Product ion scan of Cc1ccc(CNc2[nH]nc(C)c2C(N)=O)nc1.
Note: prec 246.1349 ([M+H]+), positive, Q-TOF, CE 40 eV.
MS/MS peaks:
- 201.1138,100 C11H13N4+
- 106.0655,95 C7H8N+
- 94.0656,25 C6H8N+
- 77.0392,21 C6H5+
- 79.0549,21
- 92.0499,19 C6H6N+
- 131.0723,17
- 199.0975,11 C11H11N4+
- 158.0828,9
- 121.0764,9 C7H9N2+
- 80.0511,9 C5H6N+
- 119.0609,8 C7H7N2+
- 157.0764,8
- 173.1080,8
- 229.1082,8 C12H13N4O+
- 145.0779,8
